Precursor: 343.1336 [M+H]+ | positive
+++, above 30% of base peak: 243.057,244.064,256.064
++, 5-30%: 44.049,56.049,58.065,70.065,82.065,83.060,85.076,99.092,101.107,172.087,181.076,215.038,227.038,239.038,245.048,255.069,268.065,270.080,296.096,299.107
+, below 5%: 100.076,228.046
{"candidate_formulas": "C8H20ClFN10S (-0.7 ppm), C15H22N2O5S (+4.0 ppm), C18H19ClN4O (+4.6 ppm), C13H16F6N4 (-4.7 ppm); 36 CHNOPSFCl formulas within 5 ppm", "formula": "C18H19ClN4O", "fragments": "256.064 C14H11ClN3+; 244.064 C13H11ClN3+; 227.038 C13H8ClN2+; 215.038 C12H8ClN2+; 85.076 C4H9N2+", "rdbe": "11", "groups": "aniline nitrogen; benzene ring; piperazine; aryl chloride", "name": "Clozapine N-oxide", "smiles": "C[N+]1([O-])CCN(C2=Nc3cc(Cl)ccc3Nc3ccccc32)CC1", "instrument": "Orbitrap ID-X", "collision_energy": "NCE 30%"}
